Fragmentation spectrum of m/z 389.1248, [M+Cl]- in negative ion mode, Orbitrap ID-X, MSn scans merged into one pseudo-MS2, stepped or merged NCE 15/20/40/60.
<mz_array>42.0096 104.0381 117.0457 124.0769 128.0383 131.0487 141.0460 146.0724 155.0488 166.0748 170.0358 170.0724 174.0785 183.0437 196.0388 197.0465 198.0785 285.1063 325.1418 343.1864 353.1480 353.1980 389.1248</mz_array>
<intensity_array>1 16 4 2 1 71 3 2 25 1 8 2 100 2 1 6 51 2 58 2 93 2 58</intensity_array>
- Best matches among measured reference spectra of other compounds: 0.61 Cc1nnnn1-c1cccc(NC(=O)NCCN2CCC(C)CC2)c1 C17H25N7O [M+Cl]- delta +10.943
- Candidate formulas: C16H18N8O2 (+0.4 ppm), C8H19F5N8O2 (+0.8 ppm), C13H22ClF3N6 (+2.1 ppm), C13H19FN8O3 (-2.9 ppm), C15H22F4N2O3 (-3.5 ppm); 34 CHNOPSFCl formulas within 5 ppm
- Top-ranked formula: C16H18N8O2
- Which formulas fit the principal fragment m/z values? 353.1480 C16H17N8O2-, 197.0465 C10H5N4O-, 174.0785 C8H8N5-, 170.0358 C9H4N3O-, 131.0487 C7H5N3-, 117.0457 C7H5N2-, 104.0381 C6H4N2-
- Best-matching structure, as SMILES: Cn1nnnc1-c1cccc(NC(=O)c2cn(CC3(C)COC3)nn2)c1
